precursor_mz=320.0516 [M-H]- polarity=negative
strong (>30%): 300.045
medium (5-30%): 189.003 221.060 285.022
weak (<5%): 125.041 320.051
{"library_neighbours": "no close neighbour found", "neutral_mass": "321.0583", "formula": "C14H12FN3O3S", "smiles": "COc1ccc(S(=O)(=O)Nc2cccc3[nH]cnc23)c(F)c1", "instrument": "Bruker timsTOF Pro 2", "collision_energy": "20 eV", "ccs": "168.9"}
